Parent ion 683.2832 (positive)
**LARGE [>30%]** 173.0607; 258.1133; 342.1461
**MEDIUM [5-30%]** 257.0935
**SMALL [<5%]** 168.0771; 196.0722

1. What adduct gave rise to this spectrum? [2M+H]+
2. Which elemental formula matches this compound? C18H19N3O4
3. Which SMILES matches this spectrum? Cc1nnc(C2COCCN2C(=O)c2cc3cc(C)c(C)cc3o2)o1
4. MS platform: Bruker timsTOF Pro 2
5. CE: 40 eV
6. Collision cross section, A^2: 253.3
